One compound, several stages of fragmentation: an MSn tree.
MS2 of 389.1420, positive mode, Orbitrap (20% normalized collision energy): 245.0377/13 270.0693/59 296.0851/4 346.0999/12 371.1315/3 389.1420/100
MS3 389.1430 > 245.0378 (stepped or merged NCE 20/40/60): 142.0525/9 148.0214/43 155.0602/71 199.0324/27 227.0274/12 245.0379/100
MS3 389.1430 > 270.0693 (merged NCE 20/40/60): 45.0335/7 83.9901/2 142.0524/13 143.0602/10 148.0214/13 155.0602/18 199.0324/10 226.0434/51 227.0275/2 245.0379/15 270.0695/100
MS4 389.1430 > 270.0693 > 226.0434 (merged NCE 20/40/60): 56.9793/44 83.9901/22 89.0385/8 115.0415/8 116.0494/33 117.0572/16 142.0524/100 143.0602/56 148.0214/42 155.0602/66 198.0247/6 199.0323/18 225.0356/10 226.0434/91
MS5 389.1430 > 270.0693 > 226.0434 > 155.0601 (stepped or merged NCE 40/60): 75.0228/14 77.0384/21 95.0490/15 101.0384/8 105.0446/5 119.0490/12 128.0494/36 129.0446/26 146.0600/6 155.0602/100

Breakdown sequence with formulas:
C22H21N4OS+ -(C8H9N)-> C14H12N3OS+ -(C2H4O)-> C12H8N3S+ -(C2HNS)-> C10H7N2+
adduct: [M+H]+
formula: C22H20N4OS
smiles: O=C(c1csc(-c2cc3ccccc3[nH]2)n1)N1CCN(c2ccccc2)CC1
